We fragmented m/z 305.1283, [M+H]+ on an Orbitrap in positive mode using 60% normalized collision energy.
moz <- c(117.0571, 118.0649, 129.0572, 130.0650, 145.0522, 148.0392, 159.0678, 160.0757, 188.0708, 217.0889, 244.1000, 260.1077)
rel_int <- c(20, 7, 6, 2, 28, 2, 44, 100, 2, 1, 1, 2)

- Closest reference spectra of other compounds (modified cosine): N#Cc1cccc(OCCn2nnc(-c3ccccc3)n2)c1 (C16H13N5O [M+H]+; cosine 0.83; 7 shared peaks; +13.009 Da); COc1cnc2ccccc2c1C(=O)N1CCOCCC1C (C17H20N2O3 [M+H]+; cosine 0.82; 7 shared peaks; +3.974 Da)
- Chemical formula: C19H16N2O2
- Assign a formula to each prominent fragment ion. 160.0757 C10H10NO+, 159.0678 C10H9NO+, 145.0522 C9H7NO+, 129.0572 C9H7N+, 118.0649 C8H8N+, 117.0571 C8H7N+
- Structural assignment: COc1ccc2nccc(C(=O)N3Cc4ccccc4C3)c2c1
